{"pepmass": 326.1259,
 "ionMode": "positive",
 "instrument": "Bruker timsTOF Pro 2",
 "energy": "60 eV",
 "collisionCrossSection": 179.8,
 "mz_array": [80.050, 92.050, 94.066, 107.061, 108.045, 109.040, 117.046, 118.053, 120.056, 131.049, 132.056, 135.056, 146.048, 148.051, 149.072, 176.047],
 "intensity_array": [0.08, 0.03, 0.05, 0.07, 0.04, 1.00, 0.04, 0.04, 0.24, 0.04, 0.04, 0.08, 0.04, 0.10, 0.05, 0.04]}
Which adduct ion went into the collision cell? [M+H]+. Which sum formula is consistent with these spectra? C16H15N5O3. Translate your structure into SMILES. c1(C(=O)N2CCOc3ncc(C)cc32)cc(-c2ccn(C)n2)on1.
